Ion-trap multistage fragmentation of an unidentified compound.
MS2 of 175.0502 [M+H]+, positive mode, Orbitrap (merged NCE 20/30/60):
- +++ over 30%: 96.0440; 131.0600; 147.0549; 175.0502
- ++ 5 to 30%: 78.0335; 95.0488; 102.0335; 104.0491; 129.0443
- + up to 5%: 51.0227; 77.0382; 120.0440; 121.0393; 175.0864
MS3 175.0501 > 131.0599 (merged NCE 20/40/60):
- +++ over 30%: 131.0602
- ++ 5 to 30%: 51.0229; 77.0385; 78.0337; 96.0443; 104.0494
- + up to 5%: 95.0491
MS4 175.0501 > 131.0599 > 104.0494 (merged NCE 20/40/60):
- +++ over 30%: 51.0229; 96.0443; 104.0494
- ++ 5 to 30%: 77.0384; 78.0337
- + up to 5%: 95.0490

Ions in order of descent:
C9H7N2O2+ -(CO2)-> C8H7N2+ -(CHN)-> C7H6N+
Determine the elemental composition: C9H6N2O2. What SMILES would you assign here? O=C(O)c1ccc2cnccc2n1.
